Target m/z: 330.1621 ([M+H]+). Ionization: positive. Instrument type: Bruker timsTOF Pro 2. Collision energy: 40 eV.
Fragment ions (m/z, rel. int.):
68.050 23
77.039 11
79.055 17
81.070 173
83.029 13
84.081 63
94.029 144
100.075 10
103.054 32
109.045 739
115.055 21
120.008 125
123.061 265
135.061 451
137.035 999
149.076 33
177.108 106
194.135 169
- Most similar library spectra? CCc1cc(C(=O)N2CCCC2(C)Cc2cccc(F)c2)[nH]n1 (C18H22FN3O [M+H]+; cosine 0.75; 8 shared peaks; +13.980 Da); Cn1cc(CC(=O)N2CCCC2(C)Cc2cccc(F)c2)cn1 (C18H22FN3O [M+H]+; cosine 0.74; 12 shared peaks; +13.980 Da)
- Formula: C18H20FN3O2
- Assign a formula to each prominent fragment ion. 137.035 C6H5N2O2+, 135.061 C9H8F+, 109.045 C7H6F+
- Identify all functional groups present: amide; benzene ring; pyrrolidine; aryl fluoride
- Best-matching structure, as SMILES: CC1(Cc2cccc(F)c2)CCCN1C(=O)c1cc(C(N)=O)c[nH]1
- Library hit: 5-{2-[(3-fluorophenyl)methyl]-2-methylpyrrolidine-1-carbonyl}-1H-pyrrole-3-carboxamide
